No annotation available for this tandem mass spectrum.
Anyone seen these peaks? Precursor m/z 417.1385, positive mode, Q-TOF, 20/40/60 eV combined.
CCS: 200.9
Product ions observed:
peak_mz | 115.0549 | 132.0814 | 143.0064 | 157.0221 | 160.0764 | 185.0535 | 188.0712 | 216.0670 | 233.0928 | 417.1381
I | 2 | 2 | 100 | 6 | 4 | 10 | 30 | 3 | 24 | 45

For [M+H]+ the neutral molecule weighs 417.1385 - 1.0073 = 416.1312.
10 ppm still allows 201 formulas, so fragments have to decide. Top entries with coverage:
C18H23F3N4S2 -1.0 ppm, 100%
C12H17FN10O6 -1.0 ppm, 100%
C17H19F3N4O5 +1.1 ppm, 100%
C15H16N10O5 +1.7 ppm, 100%
C22H22ClFN2O3 +2.2 ppm, 100%
C22H22ClFN2O3 and C15H16N10O5 tie on the fragments. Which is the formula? C22H22ClFN2O3 (+2.2 ppm, RDBE 12).
The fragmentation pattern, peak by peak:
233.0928 C12H13N2O3+, loss of C10H10ClF
185.0535 C10H11ClF+, loss of C12H12N2O3
143.0064 C7H5ClF+, loss of C15H18N2O3
This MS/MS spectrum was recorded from COc1cccc2c(=O)c(C)c(C(=O)NC(c3ccc(Cl)cc3F)C(C)C)[nH]c12, which has the formula C22H22ClFN2O3.
